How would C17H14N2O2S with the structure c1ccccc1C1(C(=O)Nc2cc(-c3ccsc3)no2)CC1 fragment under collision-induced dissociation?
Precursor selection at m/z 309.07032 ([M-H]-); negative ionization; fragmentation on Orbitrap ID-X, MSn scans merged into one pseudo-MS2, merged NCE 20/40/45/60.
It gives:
0-5%	140.05062 [C10H6N-],40.01911 [C2H2N-]
5-30%	200.07208,41.99811 [CNO-]
30-100%	309.07047 [C17H13N2O2S-],142.06616 [C10H8N-]
